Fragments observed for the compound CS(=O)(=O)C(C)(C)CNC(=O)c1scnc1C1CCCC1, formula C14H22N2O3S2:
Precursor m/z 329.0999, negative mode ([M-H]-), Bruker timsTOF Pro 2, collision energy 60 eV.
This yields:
over 30%: m/z 125.043
5 to 30%: m/z 63.964 [O2S-] 78.986 [CH3O2S-] 96.004 [C5H4S-]
